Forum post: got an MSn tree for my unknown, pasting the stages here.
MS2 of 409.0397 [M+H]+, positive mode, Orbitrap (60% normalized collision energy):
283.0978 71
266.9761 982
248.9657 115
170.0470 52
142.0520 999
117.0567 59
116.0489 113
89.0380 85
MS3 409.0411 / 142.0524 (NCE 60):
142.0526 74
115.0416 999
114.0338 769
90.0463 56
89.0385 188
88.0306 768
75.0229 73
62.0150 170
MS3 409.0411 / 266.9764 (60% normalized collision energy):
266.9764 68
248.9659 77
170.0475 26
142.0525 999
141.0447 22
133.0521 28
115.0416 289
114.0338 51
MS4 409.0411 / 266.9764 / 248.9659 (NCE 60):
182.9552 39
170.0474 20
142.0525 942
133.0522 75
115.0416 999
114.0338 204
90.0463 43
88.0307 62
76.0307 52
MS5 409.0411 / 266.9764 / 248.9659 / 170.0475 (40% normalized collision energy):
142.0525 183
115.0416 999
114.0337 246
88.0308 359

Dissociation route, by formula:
C18H14BrN6O+, minus C9H8BrN4O gives C9H6N2+
Formula: C18H13BrN6O
Name: 1-(4-bromophenyl)-N-[3-(pyridin-2-yl)-1H-pyrazol-4-yl]-1H-pyrazole-3-carboxamide
Smiles: O=C(Nc1cn[nH]c1-c1ccccn1)c1ccn(-c2ccc(Br)cc2)n1
